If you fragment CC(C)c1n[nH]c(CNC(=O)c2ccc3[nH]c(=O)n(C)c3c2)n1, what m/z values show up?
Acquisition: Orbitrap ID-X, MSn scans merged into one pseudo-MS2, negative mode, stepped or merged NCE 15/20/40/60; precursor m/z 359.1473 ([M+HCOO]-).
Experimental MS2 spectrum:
313.1420 999 C15H17N6O2-
190.0621 961 C9H8N3O2-
147.0564 440 C8H7N2O-
139.0988 262 C6H11N4-
41.9983 235 CNO-
132.0329 215 C7H4N2O-
172.0516 136 C9H6N3O-
157.0281 133 C8H3N3O-
